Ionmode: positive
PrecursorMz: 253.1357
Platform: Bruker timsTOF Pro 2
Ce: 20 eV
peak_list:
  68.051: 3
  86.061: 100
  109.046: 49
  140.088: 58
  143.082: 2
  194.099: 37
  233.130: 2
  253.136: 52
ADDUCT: [M+H]+
NEUTRAL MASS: 252.1274
PRECURSOR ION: C13H18FN2O2+
FRAGMENTS: 194.099 C11H13FNO+; 140.088 C8H11FN+; 109.046 C7H6F+; 86.061 C4H8NO+; 68.051 C4H6N+
DIAGNOSTIC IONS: 109.046 = fluorobenzyl
FORMULA: C13H17FN2O2
RDBE: 6
GROUPS: amide, alcohol, secondary amine, benzene ring, pyrrolidine, aryl fluoride
SMILES: CN(Cc1ccc(F)cc1)C(=O)C1CC(O)CN1
